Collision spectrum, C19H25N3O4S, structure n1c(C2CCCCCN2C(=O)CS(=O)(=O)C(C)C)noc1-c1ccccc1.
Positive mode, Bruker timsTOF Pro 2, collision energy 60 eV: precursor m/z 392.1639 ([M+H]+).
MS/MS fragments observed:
Abundant [>30%]: [98.0972 [C6H12N+]]
Less abundant [5-30%]: [138.0927 [C8H12NO+] 105.0343 [C7H5O+] 77.0390 [C6H5+] 96.0816 [C6H10N+] 140.1077 [C8H14NO+]]
Low abundance [<5%]: [122.0976 [C8H12N+] 124.0761 [C7H10NO+] 82.0668 [C5H8N+] 81.0704 [C6H9+]]
